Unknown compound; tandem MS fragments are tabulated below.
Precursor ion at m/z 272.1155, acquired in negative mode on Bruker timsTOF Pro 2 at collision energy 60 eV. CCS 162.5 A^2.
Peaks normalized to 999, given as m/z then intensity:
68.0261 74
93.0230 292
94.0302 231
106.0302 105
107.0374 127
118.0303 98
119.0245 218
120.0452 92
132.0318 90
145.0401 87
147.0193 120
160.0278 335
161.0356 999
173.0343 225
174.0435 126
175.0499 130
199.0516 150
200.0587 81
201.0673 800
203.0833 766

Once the [M-H]- adduct is accounted for, M = 272.1155 + 1.0073 = 273.1228 Da.
A 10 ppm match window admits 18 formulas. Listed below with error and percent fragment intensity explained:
C13H15N5O2 +0.7 ppm, 100%
C8H18F3N5S -2.7 ppm, 79%
C10H19ClF3N3 +3.0 ppm, 99%
C8H16ClN9 +3.9 ppm, 97%
Formula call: C13H15N5O2 | +0.7 ppm | RDBE 9
How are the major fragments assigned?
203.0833 C11H11N2O2-, loss of C2H3N3
175.0499 C9H7N2O2-, loss of C4H7N3
161.0356 C8H5N2O2-, loss of C5H9N3
147.0193 C7H3N2O2-, loss of C6H11N3
119.0245 C6H3N2O-, loss of C7H11N3O
107.0374 C4H3N4-, loss of C9H11NO2
94.0302 C5H4NO-, loss of C8H10N4O
Structural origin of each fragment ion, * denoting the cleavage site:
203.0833 *CC1CCCN1C(=O)c1cncc(O)c1
175.0499 *CCCN(*)C(=O)c1cncc(O)c1
161.0356 *CCN(*)C(=O)c1cncc(O)c1
147.0193 *CN(*)C(=O)c1cncc(O)c1
Conclusion: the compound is c1cnnn1CC1CCCN1C(=O)c1cncc(O)c1, formula C13H15N5O2.
